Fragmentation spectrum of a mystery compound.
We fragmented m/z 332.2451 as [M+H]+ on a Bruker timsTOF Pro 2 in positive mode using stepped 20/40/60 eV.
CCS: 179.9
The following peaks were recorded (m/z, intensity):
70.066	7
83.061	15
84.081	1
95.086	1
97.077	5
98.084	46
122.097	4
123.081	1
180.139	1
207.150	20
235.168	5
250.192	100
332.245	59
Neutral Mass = 331.2372
Formula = C18H29N5O
Groups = tertiary amine; nitrile; piperazine; imidazole
Smiles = CN1CCN(CCCC2(C#N)CCOCC2)CC1c1nccn1C
